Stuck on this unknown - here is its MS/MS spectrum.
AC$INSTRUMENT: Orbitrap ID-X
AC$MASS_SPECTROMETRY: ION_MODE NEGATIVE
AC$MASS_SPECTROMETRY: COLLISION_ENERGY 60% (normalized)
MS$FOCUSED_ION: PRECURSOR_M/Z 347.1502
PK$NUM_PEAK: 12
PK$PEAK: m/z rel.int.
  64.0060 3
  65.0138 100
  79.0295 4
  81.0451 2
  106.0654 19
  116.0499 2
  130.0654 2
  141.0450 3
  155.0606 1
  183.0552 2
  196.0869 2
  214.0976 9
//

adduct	[M-H]-
formula	C20H20N4O2
smiles	Cc1ccccc1NC(=O)c1cc(C(=O)Nc2ccccc2C)n(C)n1
name	1-methyl-N~3~,N~5~-bis(2-methylphenyl)-1H-pyrazole-3,5-dicarboxamide
